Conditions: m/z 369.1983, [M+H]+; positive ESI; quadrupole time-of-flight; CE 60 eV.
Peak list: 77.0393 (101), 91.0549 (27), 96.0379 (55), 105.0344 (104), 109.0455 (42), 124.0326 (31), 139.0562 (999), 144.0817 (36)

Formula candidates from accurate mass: C14H32N4O3S2 (-1.5 ppm), C22H25FN2O2 (+2.8 ppm), C18H31ClF2O3 (-5.3 ppm), C10H28N10OS2 (+5.8 ppm); 51 CHNOPSFCl formulas within 10 ppm. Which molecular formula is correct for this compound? C22H25FN2O2. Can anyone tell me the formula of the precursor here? C22H26FN2O2+. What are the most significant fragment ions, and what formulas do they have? 139.0562 C8H8FO+; 124.0326 C7H5FO+; 109.0455 C7H6F+; 96.0379 C6H5F+. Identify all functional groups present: lactam; methoxy; aniline nitrogen; benzene ring; aryl fluoride. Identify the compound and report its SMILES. c1(OC)ccc(CN2CC(CCN3CCCC3=O)c3ccccc32)cc1F. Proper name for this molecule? 1-(2-{1-[(3-fluoro-4-methoxyphenyl)methyl]-2,3-dihydro-1H-indol-3-yl}ethyl)pyrrolidin-2-one.
